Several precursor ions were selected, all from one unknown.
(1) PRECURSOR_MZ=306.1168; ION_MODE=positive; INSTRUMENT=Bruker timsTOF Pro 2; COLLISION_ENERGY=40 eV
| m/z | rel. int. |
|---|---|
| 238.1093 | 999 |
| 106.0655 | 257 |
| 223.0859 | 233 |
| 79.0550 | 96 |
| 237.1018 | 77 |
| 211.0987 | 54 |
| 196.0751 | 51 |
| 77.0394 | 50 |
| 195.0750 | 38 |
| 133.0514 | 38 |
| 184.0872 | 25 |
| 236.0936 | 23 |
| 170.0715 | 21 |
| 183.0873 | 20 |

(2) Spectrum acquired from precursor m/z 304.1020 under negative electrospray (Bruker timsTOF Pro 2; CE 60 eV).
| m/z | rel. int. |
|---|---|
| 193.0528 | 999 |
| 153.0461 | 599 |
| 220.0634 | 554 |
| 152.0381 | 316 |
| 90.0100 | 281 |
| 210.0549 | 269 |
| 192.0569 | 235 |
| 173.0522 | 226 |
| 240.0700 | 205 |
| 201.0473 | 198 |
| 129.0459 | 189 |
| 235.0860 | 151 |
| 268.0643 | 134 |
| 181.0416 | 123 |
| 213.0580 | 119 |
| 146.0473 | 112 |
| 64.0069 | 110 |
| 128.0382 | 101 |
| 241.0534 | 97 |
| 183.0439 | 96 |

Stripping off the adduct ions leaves 305.1095 from 306.1168 as [M+H]+; 305.1093 from 304.1020 as [M-H]-.
Formula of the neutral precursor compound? C14H13F2N5O. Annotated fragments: from the [M-H]- precursor, 268.0643 C13H7FN5O-; 235.0860 C13H9N5-; 220.0634 C12H6N5-; 146.0473 C6H4N5-. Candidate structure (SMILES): c1cc(Nc2ncnc3c2cnn3C)cc(OC(F)F)c1C.
